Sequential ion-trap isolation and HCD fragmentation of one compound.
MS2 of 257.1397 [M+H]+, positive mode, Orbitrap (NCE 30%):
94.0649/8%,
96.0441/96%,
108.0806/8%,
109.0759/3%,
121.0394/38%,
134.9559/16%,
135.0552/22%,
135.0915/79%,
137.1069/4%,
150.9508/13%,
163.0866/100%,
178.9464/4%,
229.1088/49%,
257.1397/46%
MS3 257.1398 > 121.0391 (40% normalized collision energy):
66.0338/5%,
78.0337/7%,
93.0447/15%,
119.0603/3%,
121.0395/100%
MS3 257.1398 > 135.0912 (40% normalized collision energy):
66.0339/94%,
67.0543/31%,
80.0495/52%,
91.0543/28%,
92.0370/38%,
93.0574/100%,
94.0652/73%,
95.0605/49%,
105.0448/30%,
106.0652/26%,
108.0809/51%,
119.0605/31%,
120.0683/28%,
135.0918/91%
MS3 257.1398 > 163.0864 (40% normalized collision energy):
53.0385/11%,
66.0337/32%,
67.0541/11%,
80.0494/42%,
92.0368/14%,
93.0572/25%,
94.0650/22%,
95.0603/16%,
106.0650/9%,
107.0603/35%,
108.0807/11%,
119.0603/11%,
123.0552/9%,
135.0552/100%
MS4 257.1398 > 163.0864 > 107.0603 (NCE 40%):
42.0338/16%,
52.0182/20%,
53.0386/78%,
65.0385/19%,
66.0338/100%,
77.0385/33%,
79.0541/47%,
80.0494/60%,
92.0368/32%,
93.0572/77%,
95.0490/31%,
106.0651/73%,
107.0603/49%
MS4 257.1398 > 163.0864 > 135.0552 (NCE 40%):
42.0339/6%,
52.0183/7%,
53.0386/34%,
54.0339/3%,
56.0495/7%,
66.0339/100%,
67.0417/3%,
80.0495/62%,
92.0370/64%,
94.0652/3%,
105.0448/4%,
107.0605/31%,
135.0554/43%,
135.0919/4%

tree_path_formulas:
C14H17N4O+ -(C8H12N2)-> C6H5N2O+
C14H17N4O+ -(C6H6N2O)-> C8H11N2+
C14H17N4O+ -(C5H6N2)-> C9H11N2O+ -(C3H4O)-> C6H7N2+
C14H17N4O+ -(C5H6N2)-> C9H11N2O+ -(C2H4)-> C7H7N2O+
formula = C14H16N4O
smiles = n1ccc(NC(=O)c2c(C3CCC3)cnn2C)cc1
